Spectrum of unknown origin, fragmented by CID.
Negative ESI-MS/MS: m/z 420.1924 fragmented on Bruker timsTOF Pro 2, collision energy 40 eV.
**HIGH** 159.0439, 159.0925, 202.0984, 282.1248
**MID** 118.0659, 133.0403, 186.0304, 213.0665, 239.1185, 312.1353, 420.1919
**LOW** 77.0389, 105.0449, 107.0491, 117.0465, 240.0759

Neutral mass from [M-H]-: 420.1924 + 1.0073 = 421.1997 Da.
Even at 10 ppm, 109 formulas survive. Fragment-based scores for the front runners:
C19H28ClN7O2 +0.9 ppm, 100%
C24H27N3O4 -1.1 ppm, 100%
C18H28N7O3P +1.3 ppm, 100%
C17H24FN9O3 +2.5 ppm, 100%
Rather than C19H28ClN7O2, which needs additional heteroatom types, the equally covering C24H27N3O4 is selected (-1.1 ppm, RDBE 13).
Fragment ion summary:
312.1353 C17H18N3O3-, loss of C7H8O
282.1248 C16H16N3O2-, loss of C8H10O2
213.0665 C12H9N2O2-, loss of C12H17NO2
202.0984 C11H12N3O-, loss of C13H14O3
186.0304 C9H4N3O2-, loss of C15H22O2
159.0925 C10H11N2-, loss of C14H15NO4
159.0439 C10H7O2-, loss of C14H19N3O2
Each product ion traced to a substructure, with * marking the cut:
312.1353 *C1(C(=O)Nc2ccc(-c3nc(C(C)C)no3)cc2)CCOCC1
202.0984 *Nc1ccc(-c2nc(C(C)C)no2)cc1
186.0304 *C(=O)Nc1ccc(-c2nc(*)no2)cc1
Everything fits CC(C)c1noc(-c2ccc(NC(=O)C3(OCc4ccccc4)CCOCC3)cc2)n1, a C24H27N3O4 molecule.
